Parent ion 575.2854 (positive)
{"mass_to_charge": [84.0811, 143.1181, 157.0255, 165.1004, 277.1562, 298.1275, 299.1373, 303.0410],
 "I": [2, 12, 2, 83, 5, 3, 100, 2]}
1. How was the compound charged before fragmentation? [2M+Na]+
2. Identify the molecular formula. C15H20N2O3
3. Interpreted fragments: 299.1373 C15H20N2NaO3+; 165.1004 C7H14N2NaO+; 143.1181 C7H15N2O+
4. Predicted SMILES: N1CCCCC(N(C)C(=O)c2cc(C)ccc2O)C1=O
5. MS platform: Bruker timsTOF Pro 2
6. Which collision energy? 20/40/60 eV combined
7. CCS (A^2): 237.0
